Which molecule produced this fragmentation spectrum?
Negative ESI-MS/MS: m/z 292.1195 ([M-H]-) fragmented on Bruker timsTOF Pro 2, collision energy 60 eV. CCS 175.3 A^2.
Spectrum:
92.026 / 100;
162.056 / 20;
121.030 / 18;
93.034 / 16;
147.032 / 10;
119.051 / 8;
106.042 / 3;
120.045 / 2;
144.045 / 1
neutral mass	293.1263
formula	C15H19NO5
groups	carboxylic acid, amide, benzene ring
smiles	CC(NC(=O)c1cccc(OCC2CCCO2)c1)C(=O)O
